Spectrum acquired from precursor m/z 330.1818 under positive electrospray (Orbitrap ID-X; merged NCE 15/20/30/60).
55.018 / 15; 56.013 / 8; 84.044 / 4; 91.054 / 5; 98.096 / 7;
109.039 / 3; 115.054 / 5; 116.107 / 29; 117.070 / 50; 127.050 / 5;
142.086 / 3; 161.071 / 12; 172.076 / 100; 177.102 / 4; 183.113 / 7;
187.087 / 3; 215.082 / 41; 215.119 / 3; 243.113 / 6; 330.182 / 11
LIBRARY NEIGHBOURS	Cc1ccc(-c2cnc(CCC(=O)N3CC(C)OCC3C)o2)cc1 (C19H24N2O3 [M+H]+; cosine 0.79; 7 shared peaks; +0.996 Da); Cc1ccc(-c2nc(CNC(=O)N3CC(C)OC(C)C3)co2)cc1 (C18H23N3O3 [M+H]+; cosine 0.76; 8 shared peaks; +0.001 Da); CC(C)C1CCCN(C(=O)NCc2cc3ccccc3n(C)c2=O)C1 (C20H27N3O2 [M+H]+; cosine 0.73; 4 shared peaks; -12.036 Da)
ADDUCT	[M+H]+
CANDIDATE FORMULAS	C11H29ClN5O2P (-0.7 ppm), C18H23N3O3 (+1.8 ppm), C16H25F2N3S (+2.4 ppm), C10H27N5O5S (+3.7 ppm); 17 CHNOPSFCl formulas within 5 ppm
FORMULA	C18H23N3O3
SMILES	C(C)(NC(=O)N1CC(C)OC(C)C1)c1ncc(-c2ccccc2)o1
